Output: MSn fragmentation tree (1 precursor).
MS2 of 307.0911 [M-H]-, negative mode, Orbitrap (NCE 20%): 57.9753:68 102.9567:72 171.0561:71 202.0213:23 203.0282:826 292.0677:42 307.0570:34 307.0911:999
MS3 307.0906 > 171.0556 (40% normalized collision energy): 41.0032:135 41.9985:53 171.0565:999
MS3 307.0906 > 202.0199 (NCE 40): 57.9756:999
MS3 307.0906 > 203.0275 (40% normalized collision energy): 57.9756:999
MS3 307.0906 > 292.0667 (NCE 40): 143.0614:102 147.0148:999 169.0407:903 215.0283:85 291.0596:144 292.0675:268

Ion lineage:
C18H15N2OS- -(C8H8S)-> C10H7N2O-
C18H15N2OS- -(C8H9)-> C10H6N2OS-
C18H15N2OS- -(C8H8)-> C10H7N2OS-
C18H15N2OS- -(CH3)-> C17H12N2OS-
FORMULA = C18H16N2OS
SMILES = c1ccccc1C(C)Sc1nc(=O)cc(-c2ccccc2)[nH]1
